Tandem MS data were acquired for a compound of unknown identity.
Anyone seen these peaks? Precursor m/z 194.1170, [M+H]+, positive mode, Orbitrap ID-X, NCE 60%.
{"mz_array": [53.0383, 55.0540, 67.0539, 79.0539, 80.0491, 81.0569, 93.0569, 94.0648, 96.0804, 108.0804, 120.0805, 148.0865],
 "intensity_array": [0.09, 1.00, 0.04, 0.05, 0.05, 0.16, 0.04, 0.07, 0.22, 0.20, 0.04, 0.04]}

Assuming [M+H]+, what neutral mass results? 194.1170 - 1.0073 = 193.1097 Da.
At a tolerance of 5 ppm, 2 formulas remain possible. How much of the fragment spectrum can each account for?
C6H16ClN5 +1.6 ppm, 50%
C11H15NO2 -2.9 ppm, 98%
C6H16ClN5 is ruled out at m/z 108.0804, a fragment that C11H15NO2 explains as C7H10N+.
C11H15NO2 explains the most fragment signal, so it is taken as the formula (-2.9 ppm, 5 rings plus double bonds).
Consistent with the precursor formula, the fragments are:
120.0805 C8H10N+, loss of C3H6O2 (methyl acetate or propionic acid)
108.0804 C7H10N+, loss of C4H6O2
96.0804 C6H10N+, loss of C5H6O2
94.0648 C6H8N+, loss of C5H8O2
81.0569 C5H7N+, loss of C6H9O2
80.0491 C5H6N+, loss of C6H10O2
79.0539 C6H7+, loss of C5H9NO2
55.0540 C4H7+, loss of C7H9NO2
53.0383 C4H5+, loss of C7H11NO2
Solution: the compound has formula C11H15NO2 and SMILES n1(CC2CC2)c(C)cc(C(=O)O)c1C.
